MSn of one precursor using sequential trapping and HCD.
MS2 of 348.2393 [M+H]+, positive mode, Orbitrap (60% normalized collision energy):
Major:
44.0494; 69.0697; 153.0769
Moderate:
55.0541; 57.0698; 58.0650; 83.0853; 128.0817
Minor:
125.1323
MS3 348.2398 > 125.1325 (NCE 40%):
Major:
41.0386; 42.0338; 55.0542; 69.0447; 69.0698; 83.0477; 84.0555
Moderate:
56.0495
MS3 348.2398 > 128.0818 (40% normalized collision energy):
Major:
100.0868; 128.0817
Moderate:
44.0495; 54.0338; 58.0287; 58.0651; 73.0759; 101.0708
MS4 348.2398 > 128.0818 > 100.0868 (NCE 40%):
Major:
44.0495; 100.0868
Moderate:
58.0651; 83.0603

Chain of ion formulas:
C18H30N5O2+ -(C9H13N5O2)-> C9H17+
Predicted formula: C18H29N5O2
Elucidated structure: CN(Cc1nnc2n1CCN(C)C2=O)C(=O)CC1CCC(C)(C)CC1
